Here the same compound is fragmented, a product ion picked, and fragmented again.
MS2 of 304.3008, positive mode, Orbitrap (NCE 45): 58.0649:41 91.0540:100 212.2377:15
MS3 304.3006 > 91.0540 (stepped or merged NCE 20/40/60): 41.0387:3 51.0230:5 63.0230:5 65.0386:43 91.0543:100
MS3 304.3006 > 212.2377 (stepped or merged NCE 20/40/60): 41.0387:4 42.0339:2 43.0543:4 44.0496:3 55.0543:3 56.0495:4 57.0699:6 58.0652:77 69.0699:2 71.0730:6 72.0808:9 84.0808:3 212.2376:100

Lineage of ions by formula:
C21H38N+ -(C14H31N)-> C7H7+
C21H38N+ -(C7H8)-> C14H30N+
- Identify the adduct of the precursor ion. [M]+
- Based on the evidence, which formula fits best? C21H38N+
- Enter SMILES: CCCCCCCCCCCC[N+](C)(C)Cc1ccccc1
- Name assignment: Benzododecinium
